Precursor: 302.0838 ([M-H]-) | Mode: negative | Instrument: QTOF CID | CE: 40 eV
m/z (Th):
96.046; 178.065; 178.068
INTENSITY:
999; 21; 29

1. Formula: C16H14FNO4
2. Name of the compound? 5-{[(5-fluoro-2,3-dihydro-1H-inden-1-yl)formamido]methyl}furan-2-carboxylic acid
3. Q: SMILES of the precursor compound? O=C(O)c1ccc(CNC(=O)C2CCc3cc(F)ccc32)o1
